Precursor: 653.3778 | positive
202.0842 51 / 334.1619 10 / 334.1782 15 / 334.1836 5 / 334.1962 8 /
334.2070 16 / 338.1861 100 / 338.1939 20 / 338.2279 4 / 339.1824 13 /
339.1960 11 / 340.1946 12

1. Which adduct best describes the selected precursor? [2M+Na]+
2. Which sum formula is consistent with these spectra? C18H25N3O2
3. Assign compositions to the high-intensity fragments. 202.0842 C10H13NNaO2+
4. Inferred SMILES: COC(C(=O)N(C)Cc1cn(C)nc1C(C)C)c1ccccc1
5. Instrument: Bruker timsTOF Pro 2
6. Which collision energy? 60 eV
7. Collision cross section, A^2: 265.6
